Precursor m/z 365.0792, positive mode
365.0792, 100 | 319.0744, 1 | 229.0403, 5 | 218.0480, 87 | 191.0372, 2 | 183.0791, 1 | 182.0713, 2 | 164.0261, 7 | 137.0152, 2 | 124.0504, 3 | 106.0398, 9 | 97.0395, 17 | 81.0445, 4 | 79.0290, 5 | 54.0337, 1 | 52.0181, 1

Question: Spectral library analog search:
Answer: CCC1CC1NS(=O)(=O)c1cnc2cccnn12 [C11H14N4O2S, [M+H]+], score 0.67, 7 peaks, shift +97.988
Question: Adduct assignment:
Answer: [M+H]+
Question: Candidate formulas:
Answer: C10H17N6O5PS (+0.1 ppm), C11H16F4N2O5S (+0.9 ppm), C19H13ClN4O2 (-2.1 ppm), C11H15Cl2FN8O (-2.9 ppm); 74 CHNOPSFCl formulas within 5 ppm
Question: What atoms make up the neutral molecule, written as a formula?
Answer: C19H13ClN4O2
Question: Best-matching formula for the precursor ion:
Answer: C19H14ClN4O2+
Question: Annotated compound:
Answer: 3-{[2-(3-chlorophenyl)imidazo[1,2-a]pyrazin-3-yl]amino}benzoic acid
Question: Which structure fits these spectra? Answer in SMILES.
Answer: O=C(O)c1cccc(Nc2c(-c3cccc(Cl)c3)nc3cnccn23)c1
Question: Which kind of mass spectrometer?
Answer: Orbitrap ID-X
Question: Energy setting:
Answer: merged NCE 20/45/60
